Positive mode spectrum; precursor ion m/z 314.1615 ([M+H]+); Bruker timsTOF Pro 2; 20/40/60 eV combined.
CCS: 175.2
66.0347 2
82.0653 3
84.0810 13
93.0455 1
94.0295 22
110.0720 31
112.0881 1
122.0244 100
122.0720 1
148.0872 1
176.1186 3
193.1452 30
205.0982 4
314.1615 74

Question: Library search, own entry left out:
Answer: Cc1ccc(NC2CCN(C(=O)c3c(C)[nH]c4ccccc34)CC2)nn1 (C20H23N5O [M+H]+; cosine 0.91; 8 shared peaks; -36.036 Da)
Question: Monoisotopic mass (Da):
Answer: 313.1539
Question: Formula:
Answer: C16H19N5O2
Question: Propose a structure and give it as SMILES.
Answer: Cc1ccc(NC2CCN(C(=O)c3ccc(O)nc3)CC2)nn1
